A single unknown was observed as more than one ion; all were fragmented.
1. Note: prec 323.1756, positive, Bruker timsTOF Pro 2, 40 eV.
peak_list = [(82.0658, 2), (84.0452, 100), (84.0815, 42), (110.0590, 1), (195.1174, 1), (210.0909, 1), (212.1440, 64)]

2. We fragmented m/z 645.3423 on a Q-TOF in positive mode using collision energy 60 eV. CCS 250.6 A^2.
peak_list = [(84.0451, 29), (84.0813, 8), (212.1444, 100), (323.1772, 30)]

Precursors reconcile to 322.1683 from 323.1756 as [M+H]+, 322.1675 from 645.3423 as [2M+H]+.
Neutral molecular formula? C20H22N2O2
Main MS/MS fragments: from the [M+H]+ precursor, 212.1440 C15H18N+; 84.0815 C5H10N+; 84.0452 C4H6NO+
Canonical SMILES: O=C1CCC(C(=O)N2CCC(c3cccc4ccccc34)CC2)N1
